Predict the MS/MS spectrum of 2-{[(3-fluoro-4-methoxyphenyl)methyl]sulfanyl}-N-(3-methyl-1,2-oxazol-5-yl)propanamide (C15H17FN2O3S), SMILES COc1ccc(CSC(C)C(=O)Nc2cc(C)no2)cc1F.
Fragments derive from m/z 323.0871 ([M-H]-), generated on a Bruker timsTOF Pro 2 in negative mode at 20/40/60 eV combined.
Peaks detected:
strong (>30%): 97.0412 [C4H5N2O-]
medium (5-30%): 154.9972 [C7H4FOS-] 323.0878 [C15H16FN2O3S-]
weak (<5%): 153.0670 [C7H9N2O2-]
Ion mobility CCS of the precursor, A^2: 177.1
